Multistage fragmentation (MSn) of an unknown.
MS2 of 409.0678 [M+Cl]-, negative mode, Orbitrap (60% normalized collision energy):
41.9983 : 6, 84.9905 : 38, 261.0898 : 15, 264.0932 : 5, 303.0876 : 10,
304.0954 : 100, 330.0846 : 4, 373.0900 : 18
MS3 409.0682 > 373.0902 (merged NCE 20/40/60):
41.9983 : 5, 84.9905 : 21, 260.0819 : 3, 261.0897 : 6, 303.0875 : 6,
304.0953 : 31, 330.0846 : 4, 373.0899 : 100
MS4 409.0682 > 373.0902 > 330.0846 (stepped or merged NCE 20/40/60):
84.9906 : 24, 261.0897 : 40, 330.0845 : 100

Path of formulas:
C18H13ClF3N4O2- -(ClH)-> C18H12F3N4O2- -(CHNO)-> C17H11F3N3O-
FORMULA: C18H13F3N4O2
SMILES: NC(=O)c1cccc(-c2cc(Nc3ccc(OC(F)(F)F)cc3)ncn2)c1
NAME: GNF-2
